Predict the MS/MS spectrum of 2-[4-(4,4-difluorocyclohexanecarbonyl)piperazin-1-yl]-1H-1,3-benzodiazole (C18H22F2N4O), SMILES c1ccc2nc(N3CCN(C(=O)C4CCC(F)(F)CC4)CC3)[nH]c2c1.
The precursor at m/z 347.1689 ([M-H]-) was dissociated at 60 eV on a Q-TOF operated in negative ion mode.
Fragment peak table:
Large | 158.0728,132.0569
Medium | 117.0459,201.1150,156.0570,131.0618,131.0490,184.0884,142.0412
Small | 157.0649
